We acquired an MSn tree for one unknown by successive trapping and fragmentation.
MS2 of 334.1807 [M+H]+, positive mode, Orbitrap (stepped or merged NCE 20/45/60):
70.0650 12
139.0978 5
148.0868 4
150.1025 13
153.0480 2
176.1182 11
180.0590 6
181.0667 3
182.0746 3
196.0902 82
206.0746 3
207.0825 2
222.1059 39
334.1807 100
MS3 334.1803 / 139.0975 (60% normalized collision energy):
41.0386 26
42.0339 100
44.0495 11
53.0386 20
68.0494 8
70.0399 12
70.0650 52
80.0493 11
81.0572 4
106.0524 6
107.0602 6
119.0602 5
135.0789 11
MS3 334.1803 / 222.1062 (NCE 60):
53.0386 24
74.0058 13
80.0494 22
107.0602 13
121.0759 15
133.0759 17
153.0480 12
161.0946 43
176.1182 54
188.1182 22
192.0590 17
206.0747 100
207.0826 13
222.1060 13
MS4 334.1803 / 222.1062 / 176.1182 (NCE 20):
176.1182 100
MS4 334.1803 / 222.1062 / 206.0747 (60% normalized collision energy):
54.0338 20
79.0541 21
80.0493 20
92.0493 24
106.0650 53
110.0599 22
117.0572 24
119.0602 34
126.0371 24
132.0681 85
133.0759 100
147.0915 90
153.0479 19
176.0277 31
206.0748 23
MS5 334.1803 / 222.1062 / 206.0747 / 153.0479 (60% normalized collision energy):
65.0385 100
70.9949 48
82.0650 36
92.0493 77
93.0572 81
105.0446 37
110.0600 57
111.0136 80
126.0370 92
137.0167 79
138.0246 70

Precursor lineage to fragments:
C15H24N7S+, minus C9H13N3S gives C6H11N4+
C15H24N7S+, minus C4H8N4 gives C11H16N3S+, minus CH2S gives C10H14N3+
C15H24N7S+, minus C4H8N4 gives C11H16N3S+, minus CH4 gives C10H12N3S+, minus C3H3N gives C7H9N2S+
1. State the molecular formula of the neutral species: C15H23N7S
2. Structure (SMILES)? CCc1cc(N2CCN(CCn3nccn3)CC2)nc(SC)n1
3. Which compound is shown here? 4-ethyl-2-(methylsulfanyl)-6-{4-[2-(2H-1,2,3-triazol-2-yl)ethyl]piperazin-1-yl}pyrimidine
